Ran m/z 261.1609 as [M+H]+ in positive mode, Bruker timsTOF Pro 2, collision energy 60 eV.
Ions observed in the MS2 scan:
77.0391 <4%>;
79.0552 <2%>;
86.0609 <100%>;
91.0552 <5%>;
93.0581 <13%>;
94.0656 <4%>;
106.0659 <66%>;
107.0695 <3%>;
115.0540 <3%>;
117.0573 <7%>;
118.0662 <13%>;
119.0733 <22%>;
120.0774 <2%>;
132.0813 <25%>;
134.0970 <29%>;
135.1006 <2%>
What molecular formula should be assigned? C15H20N2O2
Give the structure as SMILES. CC1Cc2ccccc2N1C(=O)CC1COCCN1
